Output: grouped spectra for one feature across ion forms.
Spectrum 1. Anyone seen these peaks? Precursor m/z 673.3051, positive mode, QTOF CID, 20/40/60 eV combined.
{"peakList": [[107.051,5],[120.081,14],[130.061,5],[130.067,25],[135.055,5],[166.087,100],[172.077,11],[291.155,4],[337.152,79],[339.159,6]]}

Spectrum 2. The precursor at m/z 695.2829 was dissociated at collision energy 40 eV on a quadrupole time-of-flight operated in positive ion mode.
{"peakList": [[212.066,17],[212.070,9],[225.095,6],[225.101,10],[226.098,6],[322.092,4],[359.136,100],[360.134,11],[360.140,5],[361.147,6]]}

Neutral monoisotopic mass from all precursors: 336.1489 from 673.3051 as [2M+H]+; 336.1468 from 695.2829 as [2M+Na]+.
Question: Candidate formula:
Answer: C20H20N2O3
Question: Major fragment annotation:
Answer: from the [2M+H]+ precursor, 172.077 C11H10NO+; 166.087 C9H12NO2+; 130.067 C9H8N+; 120.081 C8H10N+; 107.051 C7H7O+
Question: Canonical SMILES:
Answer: CN(C(=O)CCc1ccc2[nH]ccc2c1)C(C(=O)O)c1ccccc1
